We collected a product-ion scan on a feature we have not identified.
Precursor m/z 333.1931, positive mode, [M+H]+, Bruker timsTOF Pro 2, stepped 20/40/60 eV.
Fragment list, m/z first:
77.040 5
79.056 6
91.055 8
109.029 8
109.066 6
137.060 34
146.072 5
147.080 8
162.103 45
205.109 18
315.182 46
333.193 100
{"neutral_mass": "332.1848", "precursor_ion": "C17H25N4O3+", "fragments": "315.182 C17H23N4O2+; 205.109 C10H13N4O+; 162.103 C9H12N3+; 137.060 C8H9O2+; 109.029 C6H5O2+", "neutral_losses": "H2O (water) to 315.182", "formula": "C17H24N4O3", "rdbe": "8", "groups": "amide; alcohol; furan", "smiles": "CC(C)c1ccoc1C(=O)NCC1CC(c2nncn2C)CC1O"}
